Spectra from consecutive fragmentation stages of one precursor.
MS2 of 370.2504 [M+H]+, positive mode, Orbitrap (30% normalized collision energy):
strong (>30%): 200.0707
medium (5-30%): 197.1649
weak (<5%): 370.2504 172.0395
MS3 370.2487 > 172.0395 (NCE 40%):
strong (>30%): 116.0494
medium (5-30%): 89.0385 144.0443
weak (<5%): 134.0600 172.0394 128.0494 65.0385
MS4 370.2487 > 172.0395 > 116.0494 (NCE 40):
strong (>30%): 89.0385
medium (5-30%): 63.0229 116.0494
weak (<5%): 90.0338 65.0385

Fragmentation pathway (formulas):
C22H32N3O2+ -(C12H26N2)-> C10H6NO2+ -(C2O2)-> C8H6N+
Q: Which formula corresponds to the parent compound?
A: C22H31N3O2
Q: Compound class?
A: Organoheterocyclic compounds > Indoles and derivatives > Indolecarboxylic acids and derivatives
Q: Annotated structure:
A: CCCCN1CCC(CNC(=O)c2c3n(c4ccccc24)CCCO3)CC1
Q: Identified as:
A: Piboserod
